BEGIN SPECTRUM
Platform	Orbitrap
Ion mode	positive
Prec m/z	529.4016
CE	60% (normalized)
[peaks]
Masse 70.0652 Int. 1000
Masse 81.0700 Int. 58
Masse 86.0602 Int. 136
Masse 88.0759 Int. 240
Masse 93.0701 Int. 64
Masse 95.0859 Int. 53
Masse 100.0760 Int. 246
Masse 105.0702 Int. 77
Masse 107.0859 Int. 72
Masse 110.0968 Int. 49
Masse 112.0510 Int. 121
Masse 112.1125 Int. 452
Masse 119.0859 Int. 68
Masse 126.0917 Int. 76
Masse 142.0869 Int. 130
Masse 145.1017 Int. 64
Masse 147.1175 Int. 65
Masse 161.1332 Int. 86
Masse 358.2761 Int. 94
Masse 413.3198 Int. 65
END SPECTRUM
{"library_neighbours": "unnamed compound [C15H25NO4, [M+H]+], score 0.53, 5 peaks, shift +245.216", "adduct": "[M]+", "formula": "C32H53N2O4+", "fragments": "112.1125 C7H14N+; 100.0760 C5H10NO+; 70.0652 C4H8N+", "smiles": "C=CC[N+]1(C2CC3C4CCC5CC(O)C(N6CCOCC6)CC5(C)C4CCC3(C)C2OC(C)=O)CCCC1", "name": "Rocuronium"}
